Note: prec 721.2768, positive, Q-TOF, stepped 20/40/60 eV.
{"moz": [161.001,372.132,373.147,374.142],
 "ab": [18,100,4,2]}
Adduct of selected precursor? [2M+Na]+
What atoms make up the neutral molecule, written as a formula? C17H20FN3O4
Major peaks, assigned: 161.001 C7H3FNaO2+
SMILES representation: CC(C)c1noc(C2(NC(=O)c3cccc(F)c3O)CCOCC2)n1
